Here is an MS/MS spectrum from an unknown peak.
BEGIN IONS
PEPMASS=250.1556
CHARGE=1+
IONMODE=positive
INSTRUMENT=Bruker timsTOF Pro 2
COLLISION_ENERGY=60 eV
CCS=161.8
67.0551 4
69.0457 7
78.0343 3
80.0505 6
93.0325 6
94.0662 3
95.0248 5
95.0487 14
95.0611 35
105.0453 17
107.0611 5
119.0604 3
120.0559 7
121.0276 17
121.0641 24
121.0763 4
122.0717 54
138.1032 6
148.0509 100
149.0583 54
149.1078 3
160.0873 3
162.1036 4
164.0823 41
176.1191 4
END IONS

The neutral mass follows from [M+H]+ as 250.1556 - 1.0073 = 249.1483 Da.
For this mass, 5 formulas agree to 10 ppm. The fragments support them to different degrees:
C10H20FN3O3 -2.2 ppm, 6%
C13H19N3O2 +2.4 ppm, 100%
C11H24NO3P -4.2 ppm, 26%
C12H24ClNO2 -4.9 ppm, 13%
C8H20ClN7 +5.8 ppm, 42%
Peak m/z 176.1191 is consistent with C10H14N3+, a subformula of C13H19N3O2 but not of C8H20ClN7.
Looks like C13H19N3O2 is the answer: fragments fit, +2.4 ppm, RDBE 6.
Product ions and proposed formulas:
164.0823 C8H10N3O+, loss of C5H10O
148.0509 C7H6N3O+, loss of C6H14O
122.0717 C6H8N3+, loss of C7H12O2
120.0559 C6H6N3+, loss of C7H14O2
105.0453 C6H5N2+, loss of C7H15NO2
95.0487 C6H7O+, loss of C7H13N3O
93.0325 C6H5O+, loss of C7H15N3O
Bond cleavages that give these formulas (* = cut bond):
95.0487 *C(=O)C1CCCC1*
93.0325 *C(=O)C1CCCC1*
The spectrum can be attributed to rac-(1R,2S)-2-{[2-(propan-2-yl)pyrimidin-4-yl]amino}cyclopentane-1-carboxylic acid, C13H19N3O2, c1(C(C)C)nccc(NC2CCCC2C(=O)O)n1.
